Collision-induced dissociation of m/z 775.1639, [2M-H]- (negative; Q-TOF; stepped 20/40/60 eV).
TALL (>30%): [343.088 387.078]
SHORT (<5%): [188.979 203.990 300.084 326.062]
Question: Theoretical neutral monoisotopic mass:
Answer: 388.0860
Question: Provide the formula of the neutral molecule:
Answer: C16H21ClN2O5S
